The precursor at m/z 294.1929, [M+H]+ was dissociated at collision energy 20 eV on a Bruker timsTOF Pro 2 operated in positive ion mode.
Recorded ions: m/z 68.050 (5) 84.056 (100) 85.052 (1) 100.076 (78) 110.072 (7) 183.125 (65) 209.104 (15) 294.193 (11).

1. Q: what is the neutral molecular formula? C14H23N5O2
2. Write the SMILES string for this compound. CCC1CC1NC(=O)N1CC(OC)CC1c1nncn1C
